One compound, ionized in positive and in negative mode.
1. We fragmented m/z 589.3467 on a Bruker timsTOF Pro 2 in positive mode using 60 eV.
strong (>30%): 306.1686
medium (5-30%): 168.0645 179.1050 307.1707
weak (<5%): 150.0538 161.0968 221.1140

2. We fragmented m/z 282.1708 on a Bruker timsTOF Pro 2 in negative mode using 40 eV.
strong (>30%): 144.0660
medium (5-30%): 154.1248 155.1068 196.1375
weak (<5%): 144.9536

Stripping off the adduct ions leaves 283.1787 from 589.3467 as [2M+Na]+; 283.1781 from 282.1708 as [M-H]-.
Question: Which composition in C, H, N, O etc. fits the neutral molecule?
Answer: C15H25NO4
Question: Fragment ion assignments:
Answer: from the [2M+Na]+ precursor, 306.1686 C15H25NNaO4+, 168.0645 C8H10NO3+, 150.0538 C8H8NO2+
Question: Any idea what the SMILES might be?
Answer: CCC1CCC(C(=O)N2CCOCC2CC(=O)O)CC1
